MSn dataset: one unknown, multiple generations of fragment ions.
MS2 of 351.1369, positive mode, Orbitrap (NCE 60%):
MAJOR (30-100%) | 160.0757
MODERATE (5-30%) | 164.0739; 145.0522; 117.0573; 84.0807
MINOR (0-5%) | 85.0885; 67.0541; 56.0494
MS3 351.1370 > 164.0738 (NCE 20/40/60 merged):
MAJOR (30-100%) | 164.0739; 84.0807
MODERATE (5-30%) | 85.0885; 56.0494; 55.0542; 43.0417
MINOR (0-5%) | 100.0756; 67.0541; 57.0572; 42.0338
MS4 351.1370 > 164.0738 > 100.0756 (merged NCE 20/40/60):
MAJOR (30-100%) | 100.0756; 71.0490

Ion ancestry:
C17H23N2O4S+ -(C11H9NO2)-> C6H14NO2S+ -(CH4OS)-> C5H10NO+
Which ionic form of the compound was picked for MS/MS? [M+H]+
Formula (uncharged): C17H22N2O4S
Can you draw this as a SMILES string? COc1ccc2[nH]cc(CC(=O)N3CCC(CS(C)(=O)=O)C3)c2c1
